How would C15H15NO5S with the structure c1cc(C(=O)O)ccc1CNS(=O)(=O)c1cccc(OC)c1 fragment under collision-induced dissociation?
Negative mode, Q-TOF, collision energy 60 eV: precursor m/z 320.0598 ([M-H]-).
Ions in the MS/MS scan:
107.037:100 170.999:95 186.022:25 79.981:18 109.028:14 122.060:13 108.022:10 92.026:7 93.034:5 77.965:3
CCS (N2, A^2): 188.2
